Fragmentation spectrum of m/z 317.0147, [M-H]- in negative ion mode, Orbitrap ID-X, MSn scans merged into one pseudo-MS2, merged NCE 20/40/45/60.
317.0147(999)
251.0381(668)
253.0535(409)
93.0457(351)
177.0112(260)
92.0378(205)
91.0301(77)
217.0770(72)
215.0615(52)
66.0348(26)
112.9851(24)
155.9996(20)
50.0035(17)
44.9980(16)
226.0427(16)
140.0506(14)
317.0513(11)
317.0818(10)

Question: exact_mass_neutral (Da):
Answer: 318.0230
Question: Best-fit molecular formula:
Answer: C15H11ClN2O2S
Question: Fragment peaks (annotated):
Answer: 93.0457 C5H5N2-, 92.0378 C5H4N2-, 91.0301 C5H3N2-
Question: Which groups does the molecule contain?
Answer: sulfonamide; benzene ring; pyridine; aryl chloride
Question: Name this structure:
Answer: 4-chloro-N-pyridin-3-ylnaphthalene-1-sulfonamide
Question: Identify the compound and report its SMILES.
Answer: O=S(=O)(Nc1cccnc1)c1ccc(Cl)c2ccccc12
